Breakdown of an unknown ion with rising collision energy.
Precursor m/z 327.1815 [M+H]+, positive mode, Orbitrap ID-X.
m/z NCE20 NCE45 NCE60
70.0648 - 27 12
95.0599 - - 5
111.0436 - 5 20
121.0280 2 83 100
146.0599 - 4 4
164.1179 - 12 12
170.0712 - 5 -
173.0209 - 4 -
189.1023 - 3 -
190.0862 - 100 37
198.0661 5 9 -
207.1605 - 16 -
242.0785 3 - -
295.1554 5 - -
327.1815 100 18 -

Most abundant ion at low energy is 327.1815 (C18H23N4O2+); at high energy it is 121.0280 (C7H5O2+).
Which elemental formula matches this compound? C18H22N4O2. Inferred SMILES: CC(C)c1nccc(N2CCN(C(=O)c3cccc(O)c3)CC2)n1.
